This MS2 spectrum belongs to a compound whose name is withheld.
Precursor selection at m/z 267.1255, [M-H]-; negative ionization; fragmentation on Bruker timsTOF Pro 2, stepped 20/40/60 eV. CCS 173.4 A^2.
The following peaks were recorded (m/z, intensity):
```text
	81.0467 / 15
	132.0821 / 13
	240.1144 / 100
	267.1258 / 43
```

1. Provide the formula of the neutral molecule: C15H16N4O
2. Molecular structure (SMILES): Cn1cc(C(=O)Nc2ccc(C(C)(C)C#N)cc2)cn1
